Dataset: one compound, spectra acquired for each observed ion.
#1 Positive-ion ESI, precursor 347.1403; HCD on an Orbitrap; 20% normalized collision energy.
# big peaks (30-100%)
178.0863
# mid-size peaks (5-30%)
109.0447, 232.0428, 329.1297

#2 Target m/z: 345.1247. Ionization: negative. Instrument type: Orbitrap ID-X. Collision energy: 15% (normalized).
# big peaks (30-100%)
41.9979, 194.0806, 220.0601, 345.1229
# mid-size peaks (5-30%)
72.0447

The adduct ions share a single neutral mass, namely 346.1330 from 347.1403 as [M+H]+; 346.1320 from 345.1247 as [M-H]-.
Give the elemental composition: C18H19FN2O4
Product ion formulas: from the [M-H]- precursor, 220.0601 C11H10NO4-; 194.0806 C10H12NO3-; 72.0447 C3H6NO-; 41.9979 CNO-
Canonical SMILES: CC(O)(CNC(=O)NCc1ccc(F)cc1)c1ccc2c(c1)OCO2
